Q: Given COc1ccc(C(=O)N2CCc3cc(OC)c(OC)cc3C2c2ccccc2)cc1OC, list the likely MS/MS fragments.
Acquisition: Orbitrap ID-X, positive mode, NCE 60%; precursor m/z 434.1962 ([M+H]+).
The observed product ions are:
Big peaks [>30%]:
165.0542
Mid-size peaks [5-30%]:
79.0537 / 122.0358 / 137.0593 / 155.0698
Small peaks [<5%]:
91.0538 / 94.0409 / 95.0487 / 109.0643
